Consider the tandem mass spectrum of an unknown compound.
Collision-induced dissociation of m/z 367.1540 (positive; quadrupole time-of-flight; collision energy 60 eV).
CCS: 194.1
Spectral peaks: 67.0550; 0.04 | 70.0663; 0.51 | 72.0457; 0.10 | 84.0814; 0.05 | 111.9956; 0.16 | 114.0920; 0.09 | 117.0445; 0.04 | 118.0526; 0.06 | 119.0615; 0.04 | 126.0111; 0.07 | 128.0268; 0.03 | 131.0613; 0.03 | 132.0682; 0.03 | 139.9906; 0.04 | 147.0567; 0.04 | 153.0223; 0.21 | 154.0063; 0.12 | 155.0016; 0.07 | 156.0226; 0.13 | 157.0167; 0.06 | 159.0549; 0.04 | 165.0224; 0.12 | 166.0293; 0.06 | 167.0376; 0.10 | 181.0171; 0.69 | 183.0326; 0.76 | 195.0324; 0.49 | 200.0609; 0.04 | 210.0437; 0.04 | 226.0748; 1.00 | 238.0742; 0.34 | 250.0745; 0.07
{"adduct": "[M+H]+", "neutral_mass": "366.1459", "precursor_ion": "C17H24ClN4O3+", "fragments": "238.0742 C11H13ClN3O+; 226.0748 C10H13ClN3O+; 195.0324 C9H8ClN2O+; 183.0326 C8H8ClN2O+; 181.0171 C8H6ClN2O+; 153.0223 C7H6ClN2+; 111.9956 C5H3ClN+; 70.0663 C4H8N+", "diagnostic_ions": "70.0663 = pyrrolinium (proline/pyrrolidine immonium)", "formula": "C17H23ClN4O3", "rdbe": "8", "groups": "amide; lactam; aniline nitrogen; pyridine; aryl chloride", "smiles": "CN(C)C(=O)c1cnc(NC2CCN(C3CCOCC3)C2=O)c(Cl)c1"}
